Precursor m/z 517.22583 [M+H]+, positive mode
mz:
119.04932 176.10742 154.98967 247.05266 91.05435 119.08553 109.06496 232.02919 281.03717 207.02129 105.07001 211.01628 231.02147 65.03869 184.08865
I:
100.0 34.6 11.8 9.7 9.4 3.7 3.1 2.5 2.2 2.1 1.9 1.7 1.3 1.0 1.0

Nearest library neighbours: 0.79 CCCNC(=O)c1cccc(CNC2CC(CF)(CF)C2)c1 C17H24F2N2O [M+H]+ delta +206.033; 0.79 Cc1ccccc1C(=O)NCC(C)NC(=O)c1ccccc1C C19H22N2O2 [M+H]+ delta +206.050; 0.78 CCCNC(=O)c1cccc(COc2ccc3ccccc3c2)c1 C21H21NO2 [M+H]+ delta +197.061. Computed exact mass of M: 516.2180. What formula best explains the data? C31H33ClN2O3. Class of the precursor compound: Phenylpropanoids and polyketides > Homoisoflavonoids > Homoisoflavones. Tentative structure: Cc1ccc(C(=O)N(CCCN)C(c2oc3cc(Cl)ccc3c(=O)c2Cc2ccccc2)C(C)C)cc1. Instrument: Orbitrap ID-X. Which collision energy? NCE 60%.
